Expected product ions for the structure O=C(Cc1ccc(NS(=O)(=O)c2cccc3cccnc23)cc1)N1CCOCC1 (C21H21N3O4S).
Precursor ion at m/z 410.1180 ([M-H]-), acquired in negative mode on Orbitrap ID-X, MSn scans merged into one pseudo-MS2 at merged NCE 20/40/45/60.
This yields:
86.0612 7
128.0503 15
144.0452 19
192.0116 15
218.1051 5
219.1135 27
259.0871 3
296.0623 4
342.0569 3
344.1402 8
346.1558 65
410.1181 100
